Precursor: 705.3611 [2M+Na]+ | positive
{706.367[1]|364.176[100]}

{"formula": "C18H23N5O2", "instrument": "Bruker timsTOF Pro 2", "collision_energy": "20 eV", "ccs": "257.6"}
